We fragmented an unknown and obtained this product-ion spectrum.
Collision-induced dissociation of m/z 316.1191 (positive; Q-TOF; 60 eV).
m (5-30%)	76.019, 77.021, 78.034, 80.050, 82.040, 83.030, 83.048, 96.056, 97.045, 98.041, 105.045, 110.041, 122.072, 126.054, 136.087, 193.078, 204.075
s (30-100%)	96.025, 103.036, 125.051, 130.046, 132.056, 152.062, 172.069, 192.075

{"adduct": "[M+H]+", "fragments": "192.075 C7H9F3N3+, 172.069 C7H8F2N3+, 152.062 C7H7FN3+, 132.056 C7H6N3+, 125.051 C6H6FN2+, 105.045 C6H5N2+, 103.036 C5H5F2+, 96.025 C5H3FN+", "formula": "C13H13F4N5", "rdbe": "8", "groups": "pyridine; trifluoromethyl; aryl fluoride", "smiles": "Fc1cccc(NCc2nnc3n2CC(C(F)(F)F)CC3)n1"}
